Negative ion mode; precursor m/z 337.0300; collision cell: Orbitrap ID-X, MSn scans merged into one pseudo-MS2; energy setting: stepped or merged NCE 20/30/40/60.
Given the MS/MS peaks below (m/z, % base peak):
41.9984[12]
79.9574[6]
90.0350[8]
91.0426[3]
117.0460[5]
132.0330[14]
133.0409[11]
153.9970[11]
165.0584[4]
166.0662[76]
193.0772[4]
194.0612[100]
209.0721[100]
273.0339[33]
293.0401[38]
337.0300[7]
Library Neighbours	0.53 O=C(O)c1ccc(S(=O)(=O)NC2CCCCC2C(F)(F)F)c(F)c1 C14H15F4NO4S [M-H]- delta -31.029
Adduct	[M-H]-
Candidate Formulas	C14H11FN2O5S (0.0 ppm), C13H13ClF2O6 (+1.2 ppm), C9H12ClFN6O3S (+2.5 ppm), C15H4F2N6O2 (+2.7 ppm), C17H10N2O4S (+3.4 ppm); 62 CHNOPSFCl formulas within 5 ppm
Formula	C14H11FN2O5S
Fragments	293.0401 C13H10FN2O3S-, 273.0339 C13H9N2O3S-, 41.9984 CNO-
Neutral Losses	CO2 (carbon dioxide) to 293.0401
Diagnostic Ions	41.9984 = cyanate
Smiles	NC(=O)c1ccccc1NS(=O)(=O)c1ccc(C(=O)O)cc1F
